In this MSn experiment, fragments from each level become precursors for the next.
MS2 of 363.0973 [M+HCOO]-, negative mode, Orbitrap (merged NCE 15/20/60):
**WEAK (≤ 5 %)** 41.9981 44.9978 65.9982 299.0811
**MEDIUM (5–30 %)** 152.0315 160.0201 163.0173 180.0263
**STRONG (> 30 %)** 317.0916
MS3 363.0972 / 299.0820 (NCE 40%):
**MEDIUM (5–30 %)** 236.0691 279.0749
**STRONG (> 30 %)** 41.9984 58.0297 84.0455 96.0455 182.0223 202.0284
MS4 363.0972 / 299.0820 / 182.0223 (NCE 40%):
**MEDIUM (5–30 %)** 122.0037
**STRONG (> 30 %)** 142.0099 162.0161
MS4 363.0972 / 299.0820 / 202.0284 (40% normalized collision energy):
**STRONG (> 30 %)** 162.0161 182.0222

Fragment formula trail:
C15H15F4N2O4-, minus CH4O3 gives C14H11F4N2O-, minus C5H8FNO gives C9H3F3N-
C15H15F4N2O4-, minus CH4O3 gives C14H11F4N2O-, minus C5H7NO gives C9H4F4N-
1. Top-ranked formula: C14H14F4N2O2
2. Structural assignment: O=C1CCCC(C(=O)NCc2ccc(F)cc2C(F)(F)F)N1
